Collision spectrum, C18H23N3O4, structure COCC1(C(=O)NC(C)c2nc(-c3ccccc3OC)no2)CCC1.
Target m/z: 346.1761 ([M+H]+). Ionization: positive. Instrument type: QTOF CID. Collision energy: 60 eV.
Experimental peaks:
strong (>30%): 67.055 99.081
medium (5-30%): 107.050 119.037 133.052 134.048 134.060
weak (<5%): 65.039 69.071 77.039 92.051 94.066 95.050 106.067 120.046
CCS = 179.5
